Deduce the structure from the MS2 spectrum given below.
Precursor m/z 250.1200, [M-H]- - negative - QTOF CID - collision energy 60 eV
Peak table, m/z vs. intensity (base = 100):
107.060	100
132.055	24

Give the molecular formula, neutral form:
C12H17N3O3
Identify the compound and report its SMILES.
CC1Cc2c(C(=O)NC3COC3)n[nH]c2C(C)O1
